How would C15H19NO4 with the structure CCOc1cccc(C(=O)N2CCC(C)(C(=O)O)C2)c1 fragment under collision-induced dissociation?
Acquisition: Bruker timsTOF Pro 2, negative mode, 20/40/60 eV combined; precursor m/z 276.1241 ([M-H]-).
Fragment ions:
m/z | Rel. Int. | annotation
--- | --- | ---
232.134 | 100 | C14H18NO2-
276.124 | 90 | C15H18NO4-
164.071 | 17 | C9H10NO2-
92.026 | 6 | C6H4O-
121.066 | 6 | C8H9O-
246.112 | 2 | C14H16NO3-
CCS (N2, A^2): 167.4
